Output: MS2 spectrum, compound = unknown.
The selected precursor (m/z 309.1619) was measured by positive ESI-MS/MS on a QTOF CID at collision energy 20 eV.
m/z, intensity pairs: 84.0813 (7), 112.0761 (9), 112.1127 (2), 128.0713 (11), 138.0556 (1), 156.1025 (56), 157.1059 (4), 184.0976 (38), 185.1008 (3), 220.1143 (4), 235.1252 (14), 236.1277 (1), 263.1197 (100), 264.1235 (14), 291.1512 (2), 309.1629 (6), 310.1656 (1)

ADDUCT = [M+H]+
NEUTRAL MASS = 308.1536
FRAGMENTS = 263.1197 C14H16FN2O2+, 184.0976 C9H14NO3+, 156.1025 C8H14NO2+
NEUTRAL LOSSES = C2H6O (ethanol) to 263.1197
DIAGNOSTIC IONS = 84.0813 = tetrahydropyridinium (piperidine type)
FORMULA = C16H21FN2O3
RDBE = 7
SMILES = CCOC(=O)N1CCCC(C(=O)Nc2ccc(C)c(F)c2)C1
NAME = ethyl 3-[(3-fluoro-4-methylphenyl)carbamoyl]piperidine-1-carboxylate
